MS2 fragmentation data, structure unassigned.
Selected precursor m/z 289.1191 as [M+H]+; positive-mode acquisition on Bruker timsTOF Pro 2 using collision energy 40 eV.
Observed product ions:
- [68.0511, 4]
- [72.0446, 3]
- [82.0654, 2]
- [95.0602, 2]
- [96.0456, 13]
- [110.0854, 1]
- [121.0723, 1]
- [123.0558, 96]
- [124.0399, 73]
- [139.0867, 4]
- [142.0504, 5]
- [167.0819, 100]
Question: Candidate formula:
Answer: C15H16N2O4
Question: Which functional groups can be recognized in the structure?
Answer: amide, phenol, benzene ring
Question: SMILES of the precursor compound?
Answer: CCc1nc(C(=O)N2CCOc3cc(O)ccc3C2)co1
